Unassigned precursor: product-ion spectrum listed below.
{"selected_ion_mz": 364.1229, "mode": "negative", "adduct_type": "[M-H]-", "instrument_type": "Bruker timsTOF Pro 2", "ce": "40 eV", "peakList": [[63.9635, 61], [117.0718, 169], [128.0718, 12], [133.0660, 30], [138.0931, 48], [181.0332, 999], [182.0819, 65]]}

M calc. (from [M-H]-): 364.1229 + 1.0073 = 365.1302 Da
Formula: C18H23NO5S, +1.3 ppm, RDBE 8 (one of 87 candidates at 10 ppm).
Fragment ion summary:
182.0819 C9H12NO3-, loss of C9H10O2S
181.0332 C9H9O2S-, loss of C9H13NO3
138.0931 C8H12NO-, loss of C10H10O4S
117.0718 C9H9-, loss of C9H13NO5S
63.9635 O2S-, loss of C18H22NO3
Substructure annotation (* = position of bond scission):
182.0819 *CCC(=O)N1CCC(C)(C(=O)O)C1
181.0332 *S(=O)(=O)c1ccc2c(c1)CCC2
138.0931 *CCC(=O)N1CCC(*)(C)C1
117.0718 *c1ccc2c(c1)CCC2
The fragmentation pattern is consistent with CC1(C(=O)O)CCN(C(=O)CCS(=O)(=O)c2ccc3c(c2)CCC3)C1, formula C18H23NO5S.
